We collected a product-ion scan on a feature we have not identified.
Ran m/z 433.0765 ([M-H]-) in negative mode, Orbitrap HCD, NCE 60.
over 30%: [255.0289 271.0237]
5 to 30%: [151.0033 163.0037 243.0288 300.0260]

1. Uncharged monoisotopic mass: 434.0849
2. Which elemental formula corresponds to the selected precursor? C20H17O11-
3. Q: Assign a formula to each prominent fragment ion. 300.0260 C15H8O7-; 271.0237 C14H7O6-; 255.0289 C14H7O5-; 163.0037 C8H3O4-; 151.0033 C7H3O4-
4. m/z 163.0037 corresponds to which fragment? C8H3O4-
5. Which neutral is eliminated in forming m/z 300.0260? C5H9O4
6. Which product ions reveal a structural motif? 151.0033 = flavonoid A-ring RDA ion (1,3A-)
7. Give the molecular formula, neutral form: C20H18O11
8. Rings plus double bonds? 12
9. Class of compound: Flavonoids / Flavonoid glycosides
10. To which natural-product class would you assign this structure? Shikimates and Phenylpropanoids / Flavonoids
11. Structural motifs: phenol, alcohol, benzene ring
12. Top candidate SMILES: O=c1c(OC2OC(CO)C(O)C2O)c(-c2ccc(O)c(O)c2)oc2cc(O)cc(O)c12
13. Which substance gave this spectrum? Avicularin
